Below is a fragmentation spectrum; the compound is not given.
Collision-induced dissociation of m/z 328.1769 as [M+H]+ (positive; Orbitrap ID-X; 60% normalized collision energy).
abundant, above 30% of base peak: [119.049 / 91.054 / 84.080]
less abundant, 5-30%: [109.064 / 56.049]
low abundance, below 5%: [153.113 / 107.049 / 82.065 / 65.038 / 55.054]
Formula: C17H21N5O2
Smiles: Cc1ccccc1C(=O)NCC(=O)N1CCCC(n2cncn2)C1
